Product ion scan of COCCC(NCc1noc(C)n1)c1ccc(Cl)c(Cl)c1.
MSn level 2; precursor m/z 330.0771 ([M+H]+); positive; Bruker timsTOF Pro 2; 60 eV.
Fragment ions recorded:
89.0389, 43
102.0471, 33
122.9998, 176 "C7H4Cl+"
124.0078, 50 "C7H5Cl+"
132.9608, 31
158.9765, 1000 "C7H5Cl2+"
172.9917, 67 "C8H7Cl2+"
CCS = 175.0
